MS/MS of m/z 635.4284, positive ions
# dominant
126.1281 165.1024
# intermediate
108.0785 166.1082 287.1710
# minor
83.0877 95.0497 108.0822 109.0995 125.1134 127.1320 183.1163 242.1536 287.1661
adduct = [2M+H]+
formula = C18H27N3O2
smiles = CNC(=O)c1ccc(C)c(NC(=O)C(N)CC2CCCCC2)c1
name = 3-(2-amino-3-cyclohexylpropanamido)-N,4-dimethylbenzamide
instrument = Bruker timsTOF Pro 2
collision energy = 60 eV
ccs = 254.1
